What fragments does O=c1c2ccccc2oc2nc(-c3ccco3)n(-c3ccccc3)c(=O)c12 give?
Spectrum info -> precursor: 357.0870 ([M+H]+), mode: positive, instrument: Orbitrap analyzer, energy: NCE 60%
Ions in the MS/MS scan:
No.	Peak m/z	rel. int.	Annotation
1	170.0599	100
2	264.0655	40
3	357.0868	35	C21H13N2O4+
4	281.0560	35	C15H9N2O4+
5	169.0396	31	C10H5N2O+
6	95.0489	22
7	289.0611	20	C17H9N2O3+
8	121.0282	15
9	188.0342	14
10	105.0445	10
11	77.0385	9	C6H5+
12	206.0448	6
13	236.0707	6
14	328.0845	5	C20H12N2O3+
15	94.0285	4
16	307.0714	4
